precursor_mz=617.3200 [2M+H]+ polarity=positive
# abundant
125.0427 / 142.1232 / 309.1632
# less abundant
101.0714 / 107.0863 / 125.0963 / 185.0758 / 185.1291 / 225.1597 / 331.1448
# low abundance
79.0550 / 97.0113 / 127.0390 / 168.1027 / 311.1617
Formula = C16H24N2O2S
Groups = urea; thiophene
Smiles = CCC(NC(=O)NC1CCCC2OCCC12)c1cccs1
Instrument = Bruker timsTOF Pro 2
Collision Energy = 40 eV
Ccs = 248.8
